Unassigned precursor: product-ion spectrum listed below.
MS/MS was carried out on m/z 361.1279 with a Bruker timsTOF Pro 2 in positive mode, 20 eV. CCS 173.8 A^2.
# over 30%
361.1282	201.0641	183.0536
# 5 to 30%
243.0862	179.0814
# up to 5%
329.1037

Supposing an [M+Na]+ ion, M works out to 361.1279 - 22.9892 = 338.1387 Da.
Mass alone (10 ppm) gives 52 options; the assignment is C18H18N4O3, error +2.3 ppm, RDBE 12.
Observed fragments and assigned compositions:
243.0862 C10H12N4NaO2+, loss of C8H6O
201.0641 C9H10N2NaO2+, loss of C9H8N2O
183.0536 C9H8N2NaO+, loss of C9H10N2O2
179.0814 C9H11N2O2+, loss of C9H7N2NaO
Compound: COC(=O)Nc1cccc(NCc2noc(Cc3ccccc3)n2)c1; Formula: C18H18N4O3
